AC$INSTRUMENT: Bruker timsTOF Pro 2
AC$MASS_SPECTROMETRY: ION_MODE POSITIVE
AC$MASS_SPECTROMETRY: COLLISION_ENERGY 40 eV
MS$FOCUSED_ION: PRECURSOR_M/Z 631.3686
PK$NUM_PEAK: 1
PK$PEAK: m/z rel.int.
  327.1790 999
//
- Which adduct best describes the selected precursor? [2M+Na]+
- Anyone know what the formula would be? C16H24N4O2
- Calculate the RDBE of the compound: 7
